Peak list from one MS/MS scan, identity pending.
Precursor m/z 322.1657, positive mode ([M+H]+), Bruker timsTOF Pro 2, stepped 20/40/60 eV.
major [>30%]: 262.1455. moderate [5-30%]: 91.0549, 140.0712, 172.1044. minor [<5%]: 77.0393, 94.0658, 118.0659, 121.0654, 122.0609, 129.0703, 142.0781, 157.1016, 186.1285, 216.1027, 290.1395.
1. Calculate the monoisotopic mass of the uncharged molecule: 321.1576
2. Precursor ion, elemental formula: C17H24NO5+
3. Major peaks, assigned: 262.1455 C15H20NO3+; 186.1285 C13H16N+; 140.0712 C7H10NO2+; 94.0658 C6H8N+; 91.0549 C7H7+
4. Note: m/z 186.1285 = C13H16N+
5. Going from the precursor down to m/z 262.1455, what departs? C2H4O2
6. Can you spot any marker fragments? 91.0549 = benzyl/tropylium
7. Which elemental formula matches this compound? C17H23NO5
8. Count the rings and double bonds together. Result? 7
9. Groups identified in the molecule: carboxylic acid, amide, methoxy, benzene ring, piperidine
10. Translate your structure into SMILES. COCC1(C(=O)O)CCN(C(=O)C(OC)c2ccccc2)CC1
11. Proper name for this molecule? 1-(2-methoxy-2-phenylacetyl)-4-(methoxymethyl)piperidine-4-carboxylic acid
